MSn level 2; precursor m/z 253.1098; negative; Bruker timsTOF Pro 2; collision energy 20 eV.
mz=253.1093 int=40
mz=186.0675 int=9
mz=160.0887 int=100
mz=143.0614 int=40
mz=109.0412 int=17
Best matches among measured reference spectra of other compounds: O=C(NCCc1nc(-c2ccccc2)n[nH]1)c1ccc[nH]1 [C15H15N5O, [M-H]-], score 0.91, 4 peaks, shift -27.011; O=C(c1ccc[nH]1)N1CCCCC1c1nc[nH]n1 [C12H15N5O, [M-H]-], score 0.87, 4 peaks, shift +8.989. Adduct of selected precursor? [M-H]-. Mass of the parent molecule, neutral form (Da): 254.1168. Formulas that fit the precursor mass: C14H14N4O (+1.2 ppm), C10H19FO6 (+2.0 ppm), C9H14F4N4 (+6.4 ppm), C8H19ClN4O3 (+9.9 ppm); 16 CHNOPSFCl formulas within 10 ppm. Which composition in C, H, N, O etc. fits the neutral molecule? C14H14N4O. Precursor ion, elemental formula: C14H13N4O-. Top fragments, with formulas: 186.0675 C10H8N3O-, 160.0887 C9H10N3-, 143.0614 C9H7N2-, 109.0412 C5H5N2O-. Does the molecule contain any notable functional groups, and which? amide; benzene ring; imidazole. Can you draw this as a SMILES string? c12ccccc1nc(C(C)NC(=O)c1ccc[nH]1)[nH]2.
